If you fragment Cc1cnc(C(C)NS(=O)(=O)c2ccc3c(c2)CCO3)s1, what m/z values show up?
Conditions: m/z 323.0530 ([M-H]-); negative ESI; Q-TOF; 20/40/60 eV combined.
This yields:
strong (>30%): 98.006 323.051
medium (5-30%): 277.069 183.012
weak (<5%): 144.045
